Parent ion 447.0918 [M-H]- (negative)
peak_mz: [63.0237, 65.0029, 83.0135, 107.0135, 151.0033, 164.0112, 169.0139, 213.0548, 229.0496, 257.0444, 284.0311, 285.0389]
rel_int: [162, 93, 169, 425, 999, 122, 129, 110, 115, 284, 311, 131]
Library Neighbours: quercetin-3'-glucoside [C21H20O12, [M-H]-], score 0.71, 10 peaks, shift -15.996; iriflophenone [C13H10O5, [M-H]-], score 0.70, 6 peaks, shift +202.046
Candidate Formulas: C13H21FN2O14 (+3.1 ppm), C21H20O11 (-3.3 ppm), C17H25ClN4O4S2 (-3.3 ppm); 175 CHNOPSFCl formulas within 5 ppm
Formula: C21H20O11
Rdbe: 12
Np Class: Shikimates and Phenylpropanoids / Flavonoids / Flavonols
Groups: phenol; alcohol; glycoside; benzene ring
Smiles: OC1C(Oc2cc(O)c3c(=O)c(O)c(-c4ccc(O)cc4)oc3c2)OC(CO)C(O)C1O
Instrument: Orbitrap ID-X
Collision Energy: NCE 60%
